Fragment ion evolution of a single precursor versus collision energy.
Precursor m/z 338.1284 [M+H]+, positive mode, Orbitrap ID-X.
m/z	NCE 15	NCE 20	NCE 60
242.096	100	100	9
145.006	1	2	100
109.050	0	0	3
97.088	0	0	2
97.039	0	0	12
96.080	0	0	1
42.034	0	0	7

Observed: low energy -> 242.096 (C10H16N3O2S+) base peak; high energy -> 145.006 (C4H5N2O2S+) base peak.
Fragments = 242.096 C10H16N3O2S+; 145.006 C4H5N2O2S+; 97.039 C4H5N2O+
Formula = C14H19N5O3S
Smiles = Cn1cc(S(=O)(=O)N2CCC(COc3ncccn3)CC2)cn1
